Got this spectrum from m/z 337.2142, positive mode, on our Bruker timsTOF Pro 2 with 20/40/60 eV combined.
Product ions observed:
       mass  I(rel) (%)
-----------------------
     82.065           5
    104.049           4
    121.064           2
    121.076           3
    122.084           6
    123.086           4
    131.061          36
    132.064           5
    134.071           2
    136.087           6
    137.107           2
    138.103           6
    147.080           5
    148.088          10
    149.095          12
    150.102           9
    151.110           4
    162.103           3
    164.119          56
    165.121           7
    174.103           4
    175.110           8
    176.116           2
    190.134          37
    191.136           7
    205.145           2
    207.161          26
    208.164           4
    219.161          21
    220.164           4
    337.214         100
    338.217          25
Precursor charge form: [M+H]+. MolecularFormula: C19H24N6. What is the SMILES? CC(C)c1cc(N2CCN(Cc3nc4ccccc4[nH]3)CC2)ncn1. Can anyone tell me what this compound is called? 2-({4-[6-(propan-2-yl)pyrimidin-4-yl]piperazin-1-yl}methyl)-1H-1,3-benzodiazole.
